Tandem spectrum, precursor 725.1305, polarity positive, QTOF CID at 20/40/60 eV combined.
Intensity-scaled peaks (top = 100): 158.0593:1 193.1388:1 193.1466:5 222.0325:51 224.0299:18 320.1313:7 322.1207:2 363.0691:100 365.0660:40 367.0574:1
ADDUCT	[2M+H]+
NEUTRAL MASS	362.0604
FORMULA	C16H15ClN4O2S
